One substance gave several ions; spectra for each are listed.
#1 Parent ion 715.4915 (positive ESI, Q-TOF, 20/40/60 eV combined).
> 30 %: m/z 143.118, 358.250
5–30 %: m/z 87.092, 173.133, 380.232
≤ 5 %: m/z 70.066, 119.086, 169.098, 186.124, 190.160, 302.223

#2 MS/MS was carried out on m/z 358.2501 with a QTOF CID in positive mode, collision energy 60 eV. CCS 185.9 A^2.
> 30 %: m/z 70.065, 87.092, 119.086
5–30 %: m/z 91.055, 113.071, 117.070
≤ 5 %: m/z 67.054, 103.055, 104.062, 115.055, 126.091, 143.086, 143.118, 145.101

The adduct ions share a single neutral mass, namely 357.2421 from 715.4915 as [2M+H]+; 357.2428 from 358.2501 as [M+H]+.
FORMULA	C21H31N3O2
FRAGMENTS	from the [2M+H]+ precursor, 358.250 C21H32N3O2+, 173.133 C13H17+, 143.118 C7H15N2O+, 87.092 C4H11N2+
SMILES	C(C)C(=O)N1CCC(NC(=O)NCC2(c3ccc(C)c(C)c3)CCC2)C1
